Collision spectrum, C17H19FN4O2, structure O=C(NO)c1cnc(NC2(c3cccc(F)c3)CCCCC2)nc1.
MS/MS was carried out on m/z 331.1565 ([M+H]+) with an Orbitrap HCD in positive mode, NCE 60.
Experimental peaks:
55.0289 106
55.0541 65
67.0289 53
70.0286 46
81.0697 145
82.0398 267
95.0476 87
109.0447 999
110.0348 356
135.0605 114
137.0459 224
155.0565 243
